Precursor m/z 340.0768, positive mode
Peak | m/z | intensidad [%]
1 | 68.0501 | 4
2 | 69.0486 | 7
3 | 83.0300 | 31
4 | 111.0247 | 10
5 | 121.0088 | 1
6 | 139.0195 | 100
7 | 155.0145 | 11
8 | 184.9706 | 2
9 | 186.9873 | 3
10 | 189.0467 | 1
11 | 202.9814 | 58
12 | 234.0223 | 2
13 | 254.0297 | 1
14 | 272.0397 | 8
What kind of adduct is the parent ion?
[M+H]+
What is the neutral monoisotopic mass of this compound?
339.0689
Give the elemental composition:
C14H14FN3O4S
Elucidated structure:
O=C(O)c1ccc(F)c(S(=O)(=O)N2CCC(n3cccn3)C2)c1
Instrument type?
Bruker timsTOF Pro 2
CE:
40 eV
CCS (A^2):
173.1
